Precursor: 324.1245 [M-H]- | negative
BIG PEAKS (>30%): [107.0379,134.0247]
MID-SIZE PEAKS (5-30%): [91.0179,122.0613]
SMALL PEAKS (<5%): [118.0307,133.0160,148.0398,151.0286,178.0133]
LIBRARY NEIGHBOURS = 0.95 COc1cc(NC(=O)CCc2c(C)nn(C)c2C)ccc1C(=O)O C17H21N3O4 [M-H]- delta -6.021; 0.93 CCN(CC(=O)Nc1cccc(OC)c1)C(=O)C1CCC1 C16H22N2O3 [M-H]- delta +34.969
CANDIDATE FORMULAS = C19H19NO4 (+1.1 ppm), C13H28NO2PS2 (+5.7 ppm), C9H20ClF4N5O (+7.8 ppm), C12H24NO7P (+8.4 ppm); 46 CHNOPSFCl formulas within 10 ppm
FORMULA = C19H19NO4
PRECURSOR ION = C19H18NO4-
FRAGMENTS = 134.0247 C7H4NO2-, 122.0613 C7H8NO-, 118.0307 C7H4NO-, 107.0379 C6H5NO-, 91.0179 C6H3O-
GROUPS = carboxylic acid, amide, methoxy, benzene ring
SMILES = COc1cc(NC(=O)C2CCCc3ccccc32)ccc1C(=O)O
NAME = 2-methoxy-4-(1,2,3,4-tetrahydronaphthalene-1-amido)benzoic acid
INSTRUMENT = Bruker timsTOF Pro 2
COLLISION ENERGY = 60 eV
CCS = 182.7
